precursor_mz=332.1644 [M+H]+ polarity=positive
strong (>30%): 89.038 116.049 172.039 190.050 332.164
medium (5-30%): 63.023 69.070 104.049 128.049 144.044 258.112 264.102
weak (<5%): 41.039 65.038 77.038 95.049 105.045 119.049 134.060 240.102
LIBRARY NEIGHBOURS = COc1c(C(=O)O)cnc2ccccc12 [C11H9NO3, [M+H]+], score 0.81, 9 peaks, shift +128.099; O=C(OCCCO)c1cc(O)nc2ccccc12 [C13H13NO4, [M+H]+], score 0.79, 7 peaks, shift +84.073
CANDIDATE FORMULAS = C22H21NO2 (-0.3 ppm), C13H27ClFNO5 (+2.9 ppm), C12H27FNO6P (+3.4 ppm); 22 CHNOPSFCl formulas within 5 ppm
FORMULA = C22H21NO2
FRAGMENTS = 264.102 C17H14NO2+; 172.039 C10H6NO2+; 144.044 C9H6NO+; 128.049 C9H6N+; 116.049 C8H6N+; 89.038 C7H5+; 69.070 C5H9+; 41.039 C3H5+
DIAGNOSTIC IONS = 77.038 = phenyl
SMILES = Cc1ccc(C(=O)c2cn(CC3CCC3)c3ccccc3c2=O)cc1
INSTRUMENT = Orbitrap ID-X, MSn scans merged into one pseudo-MS2
COLLISION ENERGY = NCE 20/40/45/60 merged
